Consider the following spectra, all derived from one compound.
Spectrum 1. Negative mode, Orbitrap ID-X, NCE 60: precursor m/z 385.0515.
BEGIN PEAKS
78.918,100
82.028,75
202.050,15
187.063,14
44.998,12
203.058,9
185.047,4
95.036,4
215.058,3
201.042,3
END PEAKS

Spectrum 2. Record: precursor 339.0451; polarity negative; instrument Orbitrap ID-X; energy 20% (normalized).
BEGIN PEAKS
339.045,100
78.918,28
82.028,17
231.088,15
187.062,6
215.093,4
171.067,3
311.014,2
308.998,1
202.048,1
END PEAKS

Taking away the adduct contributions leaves 340.0533 from 385.0515 as [M+HCOO]-, 340.0524 from 339.0451 as [M-H]-.
1. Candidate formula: C13H17BrN4O2
2. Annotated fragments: from the [M+HCOO]- precursor, 95.036 C3H3N4-; 82.028 C2H2N4-; 78.918 Br-
3. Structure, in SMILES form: CCOc1cc(CNc2ncn[nH]2)cc(Br)c1OCC
